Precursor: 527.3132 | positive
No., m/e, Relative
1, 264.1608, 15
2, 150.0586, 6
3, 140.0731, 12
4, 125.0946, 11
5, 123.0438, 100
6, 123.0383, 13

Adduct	[2M+H]+
Formula	C15H21NO3
Smiles	C1CCCCC1CC(=O)NCc1cc(O)cc(O)c1
Name	2-cyclohexyl-N-[(3,5-dihydroxyphenyl)methyl]acetamide
Instrument	Bruker timsTOF Pro 2
Collision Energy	60 eV
Ccs	231.2
